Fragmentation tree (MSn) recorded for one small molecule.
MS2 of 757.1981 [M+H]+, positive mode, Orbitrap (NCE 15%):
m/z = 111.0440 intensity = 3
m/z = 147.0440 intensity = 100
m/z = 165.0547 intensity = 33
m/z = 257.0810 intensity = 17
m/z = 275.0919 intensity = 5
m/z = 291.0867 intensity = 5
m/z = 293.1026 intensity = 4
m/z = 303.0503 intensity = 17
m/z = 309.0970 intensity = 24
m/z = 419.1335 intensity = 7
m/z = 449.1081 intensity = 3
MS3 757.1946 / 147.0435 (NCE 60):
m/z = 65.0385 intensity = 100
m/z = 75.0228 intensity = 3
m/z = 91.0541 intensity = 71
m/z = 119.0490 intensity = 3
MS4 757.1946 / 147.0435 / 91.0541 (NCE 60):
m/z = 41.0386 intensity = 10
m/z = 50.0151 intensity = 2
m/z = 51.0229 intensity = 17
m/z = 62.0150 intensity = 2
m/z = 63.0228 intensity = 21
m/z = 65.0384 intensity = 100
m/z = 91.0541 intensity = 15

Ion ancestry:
C36H37O18+, minus C27H30O16 gives C9H7O2+, minus C2O2 gives C7H7+
Which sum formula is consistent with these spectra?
C36H36O18
Which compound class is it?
Phenylpropanoids and polyketides > Flavonoids
Which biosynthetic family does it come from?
Shikimates and Phenylpropanoids > Flavonoids > Flavonols
What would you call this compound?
Quercetin 3-O-[2''-O-(6'''-O-p-coumaroyl)-b-D-glucopyranosyl]-a-L-rhamnopyranoside
Proposed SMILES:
CC1OC(Oc2c(-c3ccc(O)c(O)c3)oc3cc(O)cc(O)c3c2=O)C(OC2OC(COC(=O)C=Cc3ccc(O)cc3)C(O)C(O)C2O)C(O)C1O
Family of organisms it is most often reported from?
Ginkgoaceae
